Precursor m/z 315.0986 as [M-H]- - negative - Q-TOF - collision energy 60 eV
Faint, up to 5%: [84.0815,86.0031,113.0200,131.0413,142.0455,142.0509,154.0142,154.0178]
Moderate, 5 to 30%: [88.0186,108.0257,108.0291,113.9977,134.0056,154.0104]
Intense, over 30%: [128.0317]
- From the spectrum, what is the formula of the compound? C14H18F2N2O2S
- Structural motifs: amide, thioether, benzene ring, aryl fluoride
- Chemical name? N'-(3,5-difluorophenyl)-N-methyl-N-[1-(methylsulfanyl)butan-2-yl]ethanediamide
- Annotated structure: CCC(CSC)N(C)C(=O)C(=O)Nc1cc(F)cc(F)c1
